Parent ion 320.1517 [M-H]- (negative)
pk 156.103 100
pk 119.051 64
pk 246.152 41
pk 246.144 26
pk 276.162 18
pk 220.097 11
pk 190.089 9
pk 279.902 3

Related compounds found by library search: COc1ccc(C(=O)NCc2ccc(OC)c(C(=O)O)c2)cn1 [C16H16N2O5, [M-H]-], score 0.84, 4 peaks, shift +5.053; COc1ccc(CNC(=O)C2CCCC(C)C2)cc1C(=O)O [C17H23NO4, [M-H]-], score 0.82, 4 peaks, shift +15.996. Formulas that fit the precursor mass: C10H20F5N5O (+0.5 ppm), C10H21ClFN9 (-0.8 ppm), C17H23NO5 (+4.2 ppm), C12H21F2N5O3 (-7.1 ppm), C11H24N5O4P (+7.4 ppm); 26 CHNOPSFCl formulas within 10 ppm. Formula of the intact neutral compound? C17H23NO5. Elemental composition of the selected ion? C17H22NO5-. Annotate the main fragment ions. 276.162 C16H22NO3-; 246.152 C15H20NO2-; 220.097 C12H14NO3-; 190.089 C11H12NO2-; 156.103 C8H14NO2-; 119.051 C8H7O-. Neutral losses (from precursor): CO2 (carbon dioxide) to 276.162. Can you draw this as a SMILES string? COc1ccc(CNC(=O)CCC2CCCCO2)cc1C(=O)O. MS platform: Bruker timsTOF Pro 2. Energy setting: 20 eV. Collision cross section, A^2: 184.7.
